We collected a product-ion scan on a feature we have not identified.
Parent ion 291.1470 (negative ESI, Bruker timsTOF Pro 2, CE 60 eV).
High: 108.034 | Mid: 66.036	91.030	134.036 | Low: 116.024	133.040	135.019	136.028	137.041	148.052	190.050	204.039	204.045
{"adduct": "[M-H]-", "formula": "C14H20N4O3", "smiles": "CC(C)CC1C(=O)NCCN1C(=O)c1cc(C(N)=O)c[nH]1"}
